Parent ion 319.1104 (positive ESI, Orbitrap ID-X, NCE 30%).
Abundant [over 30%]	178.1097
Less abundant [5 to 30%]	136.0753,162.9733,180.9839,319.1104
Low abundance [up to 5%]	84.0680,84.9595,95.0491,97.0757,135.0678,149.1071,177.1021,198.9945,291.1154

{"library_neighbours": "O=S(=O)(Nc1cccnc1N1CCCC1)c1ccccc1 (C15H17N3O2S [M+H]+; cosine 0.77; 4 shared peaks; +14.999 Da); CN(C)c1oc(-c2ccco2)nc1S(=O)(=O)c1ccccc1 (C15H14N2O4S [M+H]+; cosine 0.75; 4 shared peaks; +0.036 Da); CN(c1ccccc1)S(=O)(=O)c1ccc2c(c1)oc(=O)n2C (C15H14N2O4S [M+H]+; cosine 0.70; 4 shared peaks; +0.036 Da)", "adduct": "[M+H-H2O]+", "formula": "C16H20N2O4S", "smiles": "O=S(=O)(c1ccccc1)N1CCN(CC(O)c2ccco2)CC1"}
